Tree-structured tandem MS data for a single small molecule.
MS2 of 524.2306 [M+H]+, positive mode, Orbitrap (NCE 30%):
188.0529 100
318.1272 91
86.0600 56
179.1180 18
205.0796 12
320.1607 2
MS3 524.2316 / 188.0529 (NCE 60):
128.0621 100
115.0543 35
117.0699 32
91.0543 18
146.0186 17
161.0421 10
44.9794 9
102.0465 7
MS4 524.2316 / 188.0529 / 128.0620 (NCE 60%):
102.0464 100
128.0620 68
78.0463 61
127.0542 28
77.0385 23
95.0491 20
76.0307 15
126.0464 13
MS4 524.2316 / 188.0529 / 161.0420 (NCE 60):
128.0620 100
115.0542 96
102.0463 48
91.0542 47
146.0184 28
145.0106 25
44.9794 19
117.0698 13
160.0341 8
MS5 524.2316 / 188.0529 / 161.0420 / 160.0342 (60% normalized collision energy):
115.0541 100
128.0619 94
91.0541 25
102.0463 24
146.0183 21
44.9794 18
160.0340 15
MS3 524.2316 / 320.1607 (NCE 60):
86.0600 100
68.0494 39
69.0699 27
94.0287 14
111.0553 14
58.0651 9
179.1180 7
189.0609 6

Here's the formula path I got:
C27H34N5O4S+, minus C16H24N4O4 gives C11H10NS+, minus CHN gives C10H9S+, minus H gives C10H8S+
C27H34N5O4S+, minus C11H12N2S gives C16H22N3O4+
Question: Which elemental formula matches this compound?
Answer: C27H33N5O4S
Question: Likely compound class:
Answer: Carboxylic acids and derivatives / Amino acids, peptides, and analogues
Question: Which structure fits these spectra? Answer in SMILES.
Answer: Cc1ncsc1-c1ccc(CNC(=O)C2CC(O)CN2C(=O)C(NC(=O)C2(C#N)CC2)C(C)(C)C)cc1
